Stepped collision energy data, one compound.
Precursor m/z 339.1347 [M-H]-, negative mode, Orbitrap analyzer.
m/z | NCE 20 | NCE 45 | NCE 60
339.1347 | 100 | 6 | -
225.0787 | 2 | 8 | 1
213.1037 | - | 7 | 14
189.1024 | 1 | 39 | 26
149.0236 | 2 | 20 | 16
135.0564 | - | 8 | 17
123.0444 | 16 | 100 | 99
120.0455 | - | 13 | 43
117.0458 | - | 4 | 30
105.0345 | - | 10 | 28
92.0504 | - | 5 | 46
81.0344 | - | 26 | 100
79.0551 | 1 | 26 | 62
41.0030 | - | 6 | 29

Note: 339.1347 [C19H19N2O4-] is the top peak at low CE, replaced by 81.0344 [C5H5O-] once the energy is high.
Exercise: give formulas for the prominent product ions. 189.1024 C11H13N2O-; 149.0236 C8H5O3-; 135.0564 C7H7N2O-; 123.0444 C7H7O2-; 120.0455 C7H6NO-; 117.0458 C7H5N2-; 105.0345 C7H5O-; 92.0504 C6H6N-
Give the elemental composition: C19H20N2O4
Translate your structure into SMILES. Cc1cc(=O)oc(C)c1C(=O)Nc1ccccc1C(=O)N1CCCC1
